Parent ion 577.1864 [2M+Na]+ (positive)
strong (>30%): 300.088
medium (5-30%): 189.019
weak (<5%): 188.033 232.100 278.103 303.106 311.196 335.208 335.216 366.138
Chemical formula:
C11H19NO5S
Best-matching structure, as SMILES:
CC(C)S(=O)(=O)CC(=O)NC1(C(=O)O)CCCC1
Exam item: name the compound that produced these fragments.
1-[2-(propane-2-sulfonyl)acetamido]cyclopentane-1-carboxylic acid
Which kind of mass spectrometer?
Bruker timsTOF Pro 2
CE:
40 eV
CCS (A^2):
225.6
